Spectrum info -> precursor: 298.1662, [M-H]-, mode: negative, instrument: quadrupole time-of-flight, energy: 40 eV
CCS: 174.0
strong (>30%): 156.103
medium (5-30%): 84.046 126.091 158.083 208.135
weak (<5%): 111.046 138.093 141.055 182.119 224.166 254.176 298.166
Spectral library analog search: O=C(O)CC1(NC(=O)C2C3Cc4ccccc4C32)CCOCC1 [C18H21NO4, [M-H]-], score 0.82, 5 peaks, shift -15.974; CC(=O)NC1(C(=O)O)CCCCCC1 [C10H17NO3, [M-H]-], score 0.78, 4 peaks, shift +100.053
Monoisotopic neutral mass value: 299.1733
Provide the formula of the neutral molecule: C15H25NO5
Unsaturation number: 4
Translate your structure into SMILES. CC(C)C1OCCC1C(=O)NC1(CC(=O)O)CCOCC1
